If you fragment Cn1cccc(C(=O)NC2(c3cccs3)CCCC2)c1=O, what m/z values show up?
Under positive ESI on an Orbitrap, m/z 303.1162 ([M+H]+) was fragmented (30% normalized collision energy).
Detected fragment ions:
M/Z	61.0105	62.0183	67.0540	79.0210	97.0105	136.0392	151.0574	153.0657	190.0865
norm. int.	5	8	6	8	10	15	100	44	5
